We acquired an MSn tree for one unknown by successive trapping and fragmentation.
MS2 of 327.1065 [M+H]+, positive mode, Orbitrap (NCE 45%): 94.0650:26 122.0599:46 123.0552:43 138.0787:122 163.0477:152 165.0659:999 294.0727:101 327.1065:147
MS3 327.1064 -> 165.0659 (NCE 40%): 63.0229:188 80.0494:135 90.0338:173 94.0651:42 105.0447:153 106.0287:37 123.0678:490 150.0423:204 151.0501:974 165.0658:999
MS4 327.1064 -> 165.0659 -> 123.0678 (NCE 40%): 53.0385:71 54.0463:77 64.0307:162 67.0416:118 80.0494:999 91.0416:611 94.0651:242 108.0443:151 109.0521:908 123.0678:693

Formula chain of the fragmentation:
C14H14F3N4O2+ -(C6H5F3N2)-> C8H9N2O2+ -(CNO)-> C7H9NO+
formula: C14H13F3N4O2
smiles: c1c(C(=O)NCc2ccnc(OC)c2)nc(C)nc1C(F)(F)F
